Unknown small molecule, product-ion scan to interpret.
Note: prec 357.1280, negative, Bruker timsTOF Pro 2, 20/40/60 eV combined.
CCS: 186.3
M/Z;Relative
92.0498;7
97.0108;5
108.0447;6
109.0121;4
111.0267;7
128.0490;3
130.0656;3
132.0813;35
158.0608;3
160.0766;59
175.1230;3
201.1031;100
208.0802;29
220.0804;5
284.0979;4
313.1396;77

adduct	[M-H]-
precursor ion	C19H21N2O3S-
neutral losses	CO2 (carbon dioxide) to 313.1396
formula	C19H22N2O3S
groups	carboxylic acid, lactam, tertiary amine, benzene ring, thiophene
smiles	CCN(Cc1cc(C(=O)O)sc1C)C1CCN(c2ccccc2)C1=O
